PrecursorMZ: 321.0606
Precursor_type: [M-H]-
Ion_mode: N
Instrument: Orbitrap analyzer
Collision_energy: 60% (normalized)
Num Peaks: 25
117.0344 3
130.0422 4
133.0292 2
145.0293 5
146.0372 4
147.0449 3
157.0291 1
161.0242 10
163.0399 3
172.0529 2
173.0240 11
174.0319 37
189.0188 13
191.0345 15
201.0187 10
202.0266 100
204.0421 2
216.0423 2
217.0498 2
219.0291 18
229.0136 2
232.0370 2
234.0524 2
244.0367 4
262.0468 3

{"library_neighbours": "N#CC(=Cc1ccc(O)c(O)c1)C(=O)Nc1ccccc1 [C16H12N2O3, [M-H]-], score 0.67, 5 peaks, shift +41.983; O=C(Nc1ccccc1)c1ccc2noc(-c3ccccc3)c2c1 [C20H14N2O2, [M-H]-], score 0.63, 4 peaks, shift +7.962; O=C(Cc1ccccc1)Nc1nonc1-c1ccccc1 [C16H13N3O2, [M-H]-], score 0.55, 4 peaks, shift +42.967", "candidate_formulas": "C15H13F2N2O2P (-1.2 ppm), C17H11FN4S (-3.0 ppm), C15H14O8 (-3.1 ppm); 41 CHNOPSFCl formulas within 5 ppm", "formula": "C15H14O8", "class": "Benzopyrans / 1-benzopyrans", "smiles": "COC(=O)c1c(O)c(O)cc2oc3c(c(=O)c12)COC(C)(O)C3", "name": "methyl 3,7,8-trihydroxy-3-methyl-10-oxo-1,4-dihydropyrano[4,3-b]chromene-9-carboxylate"}
